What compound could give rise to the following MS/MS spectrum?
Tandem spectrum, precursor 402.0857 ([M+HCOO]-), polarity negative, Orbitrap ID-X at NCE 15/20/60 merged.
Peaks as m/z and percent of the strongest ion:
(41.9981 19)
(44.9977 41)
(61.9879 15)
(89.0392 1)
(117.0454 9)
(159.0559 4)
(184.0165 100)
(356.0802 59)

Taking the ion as [M+HCOO]-, the neutral mass is 402.0857 - 44.9982 = 357.0875 Da.
Elemental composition C18H16ClN3O3 (-1.5 ppm, RDBE 12), picked from 49 formulas within 5 ppm.
So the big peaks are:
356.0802 C18H15ClN3O3-, loss of formic acid from the adduct (CH2O2)
184.0165 C8H7ClNO2-, loss of C11H10N2O3
159.0559 C9H7N2O-, loss of C10H10ClNO4
117.0454 C7H5N2-, loss of C12H12ClNO5
41.9981 CNO-, loss of C18H17ClN2O4; cyanate
Substructures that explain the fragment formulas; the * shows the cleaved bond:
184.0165 *NC(=O)c1cc(Cl)cc(OC)c1
159.0559 *Cc1nnc(-c2ccccc2)o1
Spectrum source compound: COc1cc(Cl)cc(C(=O)NCCc2nnc(-c3ccccc3)o2)c1, C18H16ClN3O3.
